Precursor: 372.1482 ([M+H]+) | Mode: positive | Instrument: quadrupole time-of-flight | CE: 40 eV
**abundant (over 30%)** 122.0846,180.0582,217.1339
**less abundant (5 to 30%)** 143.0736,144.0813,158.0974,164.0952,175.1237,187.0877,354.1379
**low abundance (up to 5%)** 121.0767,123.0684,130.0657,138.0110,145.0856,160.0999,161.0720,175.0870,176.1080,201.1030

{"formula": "C20H22ClN3O2", "name": "N-(4-{[1-(2-chlorophenyl)-2-oxopiperidin-3-yl]amino}-2-methylphenyl)acetamide", "smiles": "CC(=O)Nc1ccc(NC2CCCN(c3ccccc3Cl)C2=O)cc1C"}
